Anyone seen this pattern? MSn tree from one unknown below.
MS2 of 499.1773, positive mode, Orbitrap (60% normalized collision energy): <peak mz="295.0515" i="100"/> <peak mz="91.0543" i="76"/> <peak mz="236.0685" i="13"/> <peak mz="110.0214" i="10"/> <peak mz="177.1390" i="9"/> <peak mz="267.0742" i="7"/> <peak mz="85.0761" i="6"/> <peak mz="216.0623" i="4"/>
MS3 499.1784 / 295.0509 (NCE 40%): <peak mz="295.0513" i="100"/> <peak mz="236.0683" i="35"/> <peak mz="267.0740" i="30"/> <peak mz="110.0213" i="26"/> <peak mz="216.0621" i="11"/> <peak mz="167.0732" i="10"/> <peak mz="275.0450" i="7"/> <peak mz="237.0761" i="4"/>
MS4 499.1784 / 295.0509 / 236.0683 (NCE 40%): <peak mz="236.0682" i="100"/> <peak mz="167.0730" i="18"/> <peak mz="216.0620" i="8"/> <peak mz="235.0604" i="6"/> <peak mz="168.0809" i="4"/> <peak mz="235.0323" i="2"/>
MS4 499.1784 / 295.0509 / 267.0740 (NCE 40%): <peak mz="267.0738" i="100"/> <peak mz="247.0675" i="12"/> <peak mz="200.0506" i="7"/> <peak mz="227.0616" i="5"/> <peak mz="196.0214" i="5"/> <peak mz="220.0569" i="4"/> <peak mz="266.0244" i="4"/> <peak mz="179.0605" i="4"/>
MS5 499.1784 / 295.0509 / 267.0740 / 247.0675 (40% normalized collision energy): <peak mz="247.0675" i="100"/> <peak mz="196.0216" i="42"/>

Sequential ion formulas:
C26H26F3N4OS+, minus C12H16N2O gives C14H10F3N2S+, minus CHNS gives C13H9F3N+
Question: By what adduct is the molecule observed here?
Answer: [M+H]+
Question: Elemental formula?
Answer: C26H25F3N4OS
Question: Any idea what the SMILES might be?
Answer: c1cccc(CN2CCN(C(=O)CSc3nc4c(c(C(F)(F)F)n3)CCc3ccccc3-4)CC2)c1
Question: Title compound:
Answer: 1-(4-benzylpiperazin-1-yl)-2-[[4-(trifluoromethyl)-5,6-dihydrobenzo[h]quinazolin-2-yl]sulfanyl]ethanone
